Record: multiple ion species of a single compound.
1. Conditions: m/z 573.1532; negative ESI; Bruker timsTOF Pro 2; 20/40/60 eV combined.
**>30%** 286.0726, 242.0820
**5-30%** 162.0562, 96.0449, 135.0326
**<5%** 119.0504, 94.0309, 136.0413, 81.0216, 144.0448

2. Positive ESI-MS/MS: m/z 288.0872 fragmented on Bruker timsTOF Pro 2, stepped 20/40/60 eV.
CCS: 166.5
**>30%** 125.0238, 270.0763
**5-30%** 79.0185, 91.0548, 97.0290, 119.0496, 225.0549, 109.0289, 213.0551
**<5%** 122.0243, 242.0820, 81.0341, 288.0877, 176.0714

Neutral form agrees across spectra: 287.0802 from 573.1532 as [2M-H]-, 287.0799 from 288.0872 as [M+H]+.
formula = C15H13NO5
fragments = from the [M+H]+ precursor, 270.0763 C15H12NO4+, 125.0238 C6H5O3+, 97.0290 C5H5O2+, 91.0548 C7H7+, 79.0185 C5H3O+
smiles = c1ccc2c(c1)CC(C(=O)NCc1ccc(C(=O)O)o1)O2
name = 5-{[(2,3-dihydro-1-benzofuran-2-yl)formamido]methyl}furan-2-carboxylic acid
